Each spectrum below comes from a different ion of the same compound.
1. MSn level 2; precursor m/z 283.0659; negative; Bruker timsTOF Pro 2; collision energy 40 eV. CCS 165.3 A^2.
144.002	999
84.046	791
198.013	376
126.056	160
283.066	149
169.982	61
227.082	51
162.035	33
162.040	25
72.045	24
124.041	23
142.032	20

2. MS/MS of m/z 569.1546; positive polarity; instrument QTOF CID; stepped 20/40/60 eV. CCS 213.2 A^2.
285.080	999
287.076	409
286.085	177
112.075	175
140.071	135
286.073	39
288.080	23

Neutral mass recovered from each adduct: 284.0732 from 283.0659 as [M-H]-, 284.0737 from 569.1546 as [2M+H]+.
formula	C13H14ClFN2O2
fragments	from the [2M+H]+ precursor, 285.080 C13H15ClFN2O2+; 112.075 C6H10NO+
smiles	CN1CC(C(=O)Nc2ccc(F)c(Cl)c2)CCC1=O
